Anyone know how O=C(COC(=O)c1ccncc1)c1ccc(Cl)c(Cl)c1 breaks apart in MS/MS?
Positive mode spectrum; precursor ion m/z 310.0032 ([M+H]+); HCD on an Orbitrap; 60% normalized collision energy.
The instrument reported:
|MZ|Relative intensity (%)|annotation|
|---|---|---|
|158.9761|26|C7H5Cl2+|
|124.0390|100|C6H6NO2+|
|111.0312|3||
|96.0442|15|C5H6NO+|
|80.0492|13|C5H6N+|
|79.0414|27|C5H5N+|
